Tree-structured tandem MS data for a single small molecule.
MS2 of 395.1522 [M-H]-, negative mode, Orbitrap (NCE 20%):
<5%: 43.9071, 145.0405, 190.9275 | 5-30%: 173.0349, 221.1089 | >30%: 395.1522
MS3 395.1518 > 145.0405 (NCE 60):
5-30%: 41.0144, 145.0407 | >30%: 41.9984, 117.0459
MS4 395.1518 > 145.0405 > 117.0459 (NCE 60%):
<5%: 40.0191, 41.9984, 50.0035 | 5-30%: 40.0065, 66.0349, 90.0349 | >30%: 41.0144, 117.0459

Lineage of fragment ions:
C21H20FN4O3- -(C13H15FN2O2)-> C8H5N2O- -(CO)-> C7H5N2-
Proposed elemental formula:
C21H21FN4O3
Suggested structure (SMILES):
O=C(Nc1cccc(F)c1)C1CCN(C(=O)Cn2c(=O)[nH]c3ccccc32)CC1
